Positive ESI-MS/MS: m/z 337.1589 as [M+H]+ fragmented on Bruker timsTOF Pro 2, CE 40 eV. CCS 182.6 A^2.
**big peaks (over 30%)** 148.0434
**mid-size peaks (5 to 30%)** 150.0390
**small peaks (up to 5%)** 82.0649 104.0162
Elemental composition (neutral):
C17H24N2O3S
Annotated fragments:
148.0434 C5H10NO2S+; 82.0649 C5H8N+
Propose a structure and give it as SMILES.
Cc1cccc(C2CCCN2C(=O)CN2CCS(=O)(=O)CC2)c1
